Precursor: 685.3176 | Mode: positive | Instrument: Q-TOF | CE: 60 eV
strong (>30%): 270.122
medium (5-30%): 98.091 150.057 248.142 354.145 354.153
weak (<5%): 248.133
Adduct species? [2M+Na]+
Formula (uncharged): C16H21N5O3
Which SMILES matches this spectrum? CCOc1ncccc1C(=O)N1CCN(C)C(c2nc(C)no2)C1
